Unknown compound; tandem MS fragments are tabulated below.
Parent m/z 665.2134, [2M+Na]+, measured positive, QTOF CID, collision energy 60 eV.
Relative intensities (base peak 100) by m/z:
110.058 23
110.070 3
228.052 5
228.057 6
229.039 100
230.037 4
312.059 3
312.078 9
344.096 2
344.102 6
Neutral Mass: 321.1125
Precursor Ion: C30H32F2N6NaO8+
Formula: C15H16FN3O4
Rdbe: 9
Smiles: COCC(C)(NC(=O)c1ccn(-c2cccc(F)c2)n1)C(=O)O
Name: 2-{[1-(3-fluorophenyl)-1H-pyrazol-3-yl]formamido}-3-methoxy-2-methylpropanoic acid
